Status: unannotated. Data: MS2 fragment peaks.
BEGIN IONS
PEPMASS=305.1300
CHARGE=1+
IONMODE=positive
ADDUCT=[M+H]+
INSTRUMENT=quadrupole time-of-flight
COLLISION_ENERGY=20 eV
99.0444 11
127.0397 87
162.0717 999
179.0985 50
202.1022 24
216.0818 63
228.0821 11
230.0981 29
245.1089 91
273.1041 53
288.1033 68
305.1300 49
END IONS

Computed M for [M+H]+: 305.1300 - 1.0073 = 304.1227
Taking C16H17FN2O3 from the 44 candidates at 10 ppm (+1.3 ppm error, RDBE 9).
Which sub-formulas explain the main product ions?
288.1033 C16H15FNO3+, loss of ammonia (H3N)
245.1089 C14H14FN2O+, loss of C2H4O2
216.0818 C13H11FNO+, loss of C3H7NO2
162.0717 C10H9FN+, loss of C6H9NO3
127.0397 C6H7O3+, loss of C10H11FN2
Compound: COC(=O)C1CC1C(=O)NCCc1c[nH]c2ccc(F)cc12; Formula: C16H17FN2O3
